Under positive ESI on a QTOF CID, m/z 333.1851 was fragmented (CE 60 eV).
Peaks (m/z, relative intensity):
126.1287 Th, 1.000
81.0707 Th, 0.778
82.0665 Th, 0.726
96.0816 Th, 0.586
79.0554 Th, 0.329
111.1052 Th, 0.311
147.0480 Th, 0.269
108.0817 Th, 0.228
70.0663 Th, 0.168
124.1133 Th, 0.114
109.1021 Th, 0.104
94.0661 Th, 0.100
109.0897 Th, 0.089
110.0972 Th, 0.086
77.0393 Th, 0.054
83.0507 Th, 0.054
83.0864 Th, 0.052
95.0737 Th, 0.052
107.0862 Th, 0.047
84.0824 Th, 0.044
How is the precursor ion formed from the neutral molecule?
[M+H]+
MolecularFormula:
C15H28N2O4S
Structure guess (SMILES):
CC1(C)CN(C(=O)NCC2CCCS(=O)(=O)C2)CC(C)(C)O1
